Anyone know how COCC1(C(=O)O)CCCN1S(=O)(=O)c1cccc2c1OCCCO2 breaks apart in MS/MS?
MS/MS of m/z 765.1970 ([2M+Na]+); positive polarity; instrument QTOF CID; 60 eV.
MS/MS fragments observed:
strong (>30%): 350.1033 394.0935
medium (5-30%): 318.0767 362.0674 366.0993
weak (<5%): 136.0736
CCS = 260.0
